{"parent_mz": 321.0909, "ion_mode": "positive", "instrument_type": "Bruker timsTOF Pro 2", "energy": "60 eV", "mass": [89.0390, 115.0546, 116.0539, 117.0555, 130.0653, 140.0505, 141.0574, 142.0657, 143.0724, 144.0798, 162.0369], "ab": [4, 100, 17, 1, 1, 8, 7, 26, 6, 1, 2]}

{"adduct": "[M+H]+", "neutral_mass": "320.0831", "candidate_formulas": "C9H15F3N2O7 (+1.5 ppm), C15H16N2O4S (+1.7 ppm), C10H16F4N2O3S (+5.8 ppm), C16H17O5P (+7.1 ppm), C10H14F2N6O2S (-9.6 ppm); 78 CHNOPSFCl formulas within 10 ppm", "formula": "C15H16N2O4S", "smiles": "Cc1cnc2c(S(=O)(=O)N3CCC(C(=O)O)C3)cccc2c1"}
